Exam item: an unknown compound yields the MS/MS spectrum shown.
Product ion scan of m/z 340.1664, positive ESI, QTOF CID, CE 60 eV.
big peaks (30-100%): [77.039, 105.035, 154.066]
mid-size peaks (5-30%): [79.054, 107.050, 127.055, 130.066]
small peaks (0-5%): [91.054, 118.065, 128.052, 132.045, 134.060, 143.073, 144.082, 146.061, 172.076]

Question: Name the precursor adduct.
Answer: [M+H]+
Question: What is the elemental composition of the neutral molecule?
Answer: C19H21N3O3
Question: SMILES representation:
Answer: NC(=O)c1ccccc1N1CCC(NC(=O)Cc2ccccc2O)C1
